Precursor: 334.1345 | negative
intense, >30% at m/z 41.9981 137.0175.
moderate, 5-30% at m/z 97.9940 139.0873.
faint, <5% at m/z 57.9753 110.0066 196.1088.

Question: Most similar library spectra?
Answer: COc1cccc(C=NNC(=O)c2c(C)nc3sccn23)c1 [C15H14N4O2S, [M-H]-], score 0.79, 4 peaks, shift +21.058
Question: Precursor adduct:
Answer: [M-H]-
Question: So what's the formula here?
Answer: C15H21N5O2S
Question: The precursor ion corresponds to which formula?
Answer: C15H20N5O2S-
Question: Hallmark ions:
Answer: 41.9981 = cyanate
Question: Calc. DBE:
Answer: 8
Question: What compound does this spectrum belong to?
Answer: 3-methyl-N-{1-[(methylcarbamoyl)methyl]piperidin-4-yl}imidazo[2,1-b][1,3]thiazole-2-carboxamide
Question: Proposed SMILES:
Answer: n12ccnc1sc(C(=O)NC1CCN(CC(=O)NC)CC1)c2C
Question: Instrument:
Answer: Orbitrap ID-X
Question: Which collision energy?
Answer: NCE 30%
